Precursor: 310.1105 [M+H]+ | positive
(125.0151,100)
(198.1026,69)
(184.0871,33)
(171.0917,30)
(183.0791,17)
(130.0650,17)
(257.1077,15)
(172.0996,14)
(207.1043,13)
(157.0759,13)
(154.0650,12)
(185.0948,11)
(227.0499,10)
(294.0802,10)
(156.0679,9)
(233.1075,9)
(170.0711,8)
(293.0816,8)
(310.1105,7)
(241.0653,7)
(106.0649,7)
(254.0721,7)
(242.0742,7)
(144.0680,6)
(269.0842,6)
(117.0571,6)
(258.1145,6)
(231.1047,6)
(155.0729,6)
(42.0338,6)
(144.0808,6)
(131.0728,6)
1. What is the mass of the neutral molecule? 309.1033
2. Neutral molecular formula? C18H16ClN3
3. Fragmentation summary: 257.1077 C18H13N2+, 198.1026 C12H12N3+, 184.0871 C11H10N3+, 183.0791 C11H9N3+, 172.0996 C11H12N2+, 171.0917 C11H11N2+, 157.0759 C10H9N2+, 125.0151 C7H6Cl+
4. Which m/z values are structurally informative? 125.0151 = chlorobenzyl
5. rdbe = 12
6. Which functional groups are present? aniline nitrogen, benzene ring, pyrazole, aryl chloride
7. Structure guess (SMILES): Cc1cc2n(n1)C(c1ccc(Cl)cc1)Nc1c(C)cccc1-2
8. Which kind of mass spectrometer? Orbitrap ID-X
9. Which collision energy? 60% (normalized)
